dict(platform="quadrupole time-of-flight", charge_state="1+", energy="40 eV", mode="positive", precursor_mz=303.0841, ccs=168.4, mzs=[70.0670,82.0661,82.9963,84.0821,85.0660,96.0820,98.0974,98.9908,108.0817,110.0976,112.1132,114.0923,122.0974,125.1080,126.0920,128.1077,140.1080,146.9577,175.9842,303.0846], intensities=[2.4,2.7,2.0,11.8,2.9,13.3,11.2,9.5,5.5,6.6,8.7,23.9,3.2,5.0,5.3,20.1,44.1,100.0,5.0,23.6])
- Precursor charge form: [M+H]+
- Molecular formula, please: C12H18N2O3S2
- 2D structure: O=S(=O)(NCC1CN2CCCC2CO1)c1cccs1
